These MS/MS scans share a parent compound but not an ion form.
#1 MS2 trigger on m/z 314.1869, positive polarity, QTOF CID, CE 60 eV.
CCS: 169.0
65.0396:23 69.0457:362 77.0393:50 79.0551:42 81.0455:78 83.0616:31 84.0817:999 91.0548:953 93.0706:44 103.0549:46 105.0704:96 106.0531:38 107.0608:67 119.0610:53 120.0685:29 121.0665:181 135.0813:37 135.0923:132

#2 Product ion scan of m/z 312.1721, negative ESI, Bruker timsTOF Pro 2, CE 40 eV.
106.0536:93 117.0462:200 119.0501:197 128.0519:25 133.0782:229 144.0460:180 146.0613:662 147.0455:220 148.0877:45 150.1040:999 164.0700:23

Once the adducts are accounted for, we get 313.1796 from 314.1869 as [M+H]+, 313.1794 from 312.1721 as [M-H]-.
{"formula": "C18H23N3O2", "fragments": "from the [M-H]- precursor, 150.1040 C8H12N3-; 147.0455 C9H7O2-; 146.0613 C9H8NO-; 133.0782 C8H9N2-; 117.0462 C7H5N2-", "smiles": "C1(c2ncc[nH]2)CCCCN1C(=O)CCc1ccccc1OC"}
